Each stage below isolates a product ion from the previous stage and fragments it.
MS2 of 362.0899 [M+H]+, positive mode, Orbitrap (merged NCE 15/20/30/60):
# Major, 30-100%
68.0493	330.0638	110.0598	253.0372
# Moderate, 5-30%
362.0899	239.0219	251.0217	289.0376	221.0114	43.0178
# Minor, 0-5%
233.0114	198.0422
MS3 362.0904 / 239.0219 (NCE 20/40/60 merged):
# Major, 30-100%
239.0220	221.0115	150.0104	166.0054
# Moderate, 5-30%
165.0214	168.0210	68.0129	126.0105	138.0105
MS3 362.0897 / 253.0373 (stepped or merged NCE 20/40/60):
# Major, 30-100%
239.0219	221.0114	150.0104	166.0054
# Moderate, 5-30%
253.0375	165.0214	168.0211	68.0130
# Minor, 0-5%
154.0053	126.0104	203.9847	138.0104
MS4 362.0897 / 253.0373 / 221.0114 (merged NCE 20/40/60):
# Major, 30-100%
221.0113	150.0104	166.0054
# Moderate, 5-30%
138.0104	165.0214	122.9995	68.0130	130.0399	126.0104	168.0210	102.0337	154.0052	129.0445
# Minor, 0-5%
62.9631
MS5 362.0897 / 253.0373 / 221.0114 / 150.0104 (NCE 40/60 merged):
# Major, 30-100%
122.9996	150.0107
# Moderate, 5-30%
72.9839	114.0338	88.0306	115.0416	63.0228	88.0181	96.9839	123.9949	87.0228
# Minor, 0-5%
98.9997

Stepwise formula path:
C17H17ClN3O4+, minus C7H9NO gives C10H8ClN2O3+
C17H17ClN3O4+, minus C6H7NO gives C11H10ClN2O3+, minus CH4O gives C10H6ClN2O2+, minus C2HNO2 gives C8H5ClN+
1. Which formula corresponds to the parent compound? C17H16ClN3O4
2. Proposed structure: c1(Cl)cccc2c(NCc3c(C)noc3C)c(C(=O)OC)c(=O)[nH]c12
